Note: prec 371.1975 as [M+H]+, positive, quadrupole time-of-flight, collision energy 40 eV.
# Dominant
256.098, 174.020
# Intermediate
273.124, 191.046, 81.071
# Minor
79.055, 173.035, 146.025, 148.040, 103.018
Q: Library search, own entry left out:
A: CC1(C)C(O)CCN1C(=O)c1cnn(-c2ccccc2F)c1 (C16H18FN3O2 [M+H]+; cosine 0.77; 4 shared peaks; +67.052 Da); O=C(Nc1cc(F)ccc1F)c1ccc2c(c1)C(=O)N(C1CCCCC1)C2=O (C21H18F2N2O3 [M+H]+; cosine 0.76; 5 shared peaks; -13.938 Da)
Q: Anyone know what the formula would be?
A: C21H26N2O4
Q: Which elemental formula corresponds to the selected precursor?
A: C21H27N2O4+
Q: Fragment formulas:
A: 273.124 C15H17N2O3+, 256.098 C15H14NO3+, 191.046 C9H7N2O3+, 174.020 C9H4NO3+, 173.035 C9H5N2O2+, 81.071 C6H9+, 79.055 C6H7+
Q: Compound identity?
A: 2-cyclohexyl-1,3-dioxo-N-[2-(oxolan-2-yl)ethyl]-2,3-dihydro-1H-isoindole-5-carboxamide
Q: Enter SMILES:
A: O=C(NCCC1CCCO1)c1ccc2c(c1)C(=O)N(C1CCCCC1)C2=O
